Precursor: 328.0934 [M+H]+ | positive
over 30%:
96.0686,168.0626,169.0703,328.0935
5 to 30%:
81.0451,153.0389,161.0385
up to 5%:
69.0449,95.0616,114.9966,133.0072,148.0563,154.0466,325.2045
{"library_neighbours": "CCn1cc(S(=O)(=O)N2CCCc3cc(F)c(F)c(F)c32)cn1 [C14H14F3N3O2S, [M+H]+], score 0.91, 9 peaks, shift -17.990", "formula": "C14H15F2N3O2S", "fragments": "168.0626 C9H8F2N+, 154.0466 C8H6F2N+, 96.0686 C5H8N2+, 81.0451 C4H5N2+", "smiles": "CCn1cc(S(=O)(=O)N2CCCc3cc(F)c(F)cc32)cn1", "instrument": "Bruker timsTOF Pro 2", "collision_energy": "stepped 20/40/60 eV", "ccs": "172.5"}
